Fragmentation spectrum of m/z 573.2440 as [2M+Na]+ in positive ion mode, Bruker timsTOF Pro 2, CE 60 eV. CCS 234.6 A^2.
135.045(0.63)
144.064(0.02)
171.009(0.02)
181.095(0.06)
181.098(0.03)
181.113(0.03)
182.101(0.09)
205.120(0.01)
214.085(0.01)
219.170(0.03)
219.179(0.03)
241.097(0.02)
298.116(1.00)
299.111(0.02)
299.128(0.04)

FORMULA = C14H17N3O3
RDBE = 8
SMILES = Cc1nc(C(C)(C)NC(=O)c2ccc(C)c(O)c2)no1
NAME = 3-hydroxy-4-methyl-N-[2-(5-methyl-1,2,4-oxadiazol-3-yl)propan-2-yl]benzamide
